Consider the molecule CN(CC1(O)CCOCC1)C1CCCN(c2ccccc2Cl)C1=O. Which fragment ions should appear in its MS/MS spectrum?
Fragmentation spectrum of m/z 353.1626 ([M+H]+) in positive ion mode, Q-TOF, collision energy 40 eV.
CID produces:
      m/z         I
   79.055        57
   82.066       195
   84.081       341
   96.081        91
   97.065       289
   97.089        52
  125.084        76
  126.092       173
  127.100       352
  180.058      1000
  180.139       354
  198.149       112
  208.134        65
  221.085        81
  239.095        59
  335.153        93
CCS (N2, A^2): 181.8
